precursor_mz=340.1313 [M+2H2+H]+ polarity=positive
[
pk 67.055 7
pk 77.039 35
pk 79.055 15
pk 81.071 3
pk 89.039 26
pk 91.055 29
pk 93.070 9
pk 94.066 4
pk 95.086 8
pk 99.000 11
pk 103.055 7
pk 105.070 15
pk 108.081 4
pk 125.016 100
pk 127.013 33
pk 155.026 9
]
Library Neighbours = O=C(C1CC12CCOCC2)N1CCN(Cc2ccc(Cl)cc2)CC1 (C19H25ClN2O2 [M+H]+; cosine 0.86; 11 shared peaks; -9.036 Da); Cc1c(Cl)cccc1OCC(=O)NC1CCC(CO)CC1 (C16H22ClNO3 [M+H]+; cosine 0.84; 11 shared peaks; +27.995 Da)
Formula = C17H18ClNO4
Groups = carboxylic acid; amide; methoxy; benzene ring; aryl chloride
Smiles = COc1ccc(C(NC(=O)C2CC3C=CC2C3)C(=O)O)cc1Cl
Instrument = Bruker timsTOF Pro 2
Collision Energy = 60 eV
Ccs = 181.2
